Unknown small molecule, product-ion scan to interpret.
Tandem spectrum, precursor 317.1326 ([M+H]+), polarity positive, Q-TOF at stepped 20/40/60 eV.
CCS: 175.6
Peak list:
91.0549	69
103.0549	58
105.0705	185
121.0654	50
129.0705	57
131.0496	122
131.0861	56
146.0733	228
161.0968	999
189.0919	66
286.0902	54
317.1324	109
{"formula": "C17H20N2O2S", "name": "1-(3-methoxy-4-methylphenyl)-N-methyl-N-[(1,3-thiazol-4-yl)methyl]cyclopropane-1-carboxamide", "smiles": "COc1cc(C2(C(=O)N(C)Cc3cscn3)CC2)ccc1C"}
